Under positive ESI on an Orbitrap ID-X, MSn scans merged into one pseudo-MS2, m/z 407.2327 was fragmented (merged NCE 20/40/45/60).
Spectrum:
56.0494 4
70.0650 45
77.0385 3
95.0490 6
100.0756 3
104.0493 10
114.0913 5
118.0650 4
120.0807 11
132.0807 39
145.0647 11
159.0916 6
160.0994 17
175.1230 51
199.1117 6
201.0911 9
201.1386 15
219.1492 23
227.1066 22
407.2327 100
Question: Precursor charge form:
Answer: [M+H]+
Question: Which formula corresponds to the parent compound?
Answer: C25H30N2O3
Question: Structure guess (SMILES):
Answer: N1(CC(O)COc2ccc3oc4c(c3c2)CCCC4)CCN(c2ccccc2)CC1
Question: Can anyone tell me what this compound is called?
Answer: 1-(4-phenyl-1-piperazinyl)-3-(6,7,8,9-tetrahydrodibenzo[b,d]furan-2-yloxy)-2-propanol
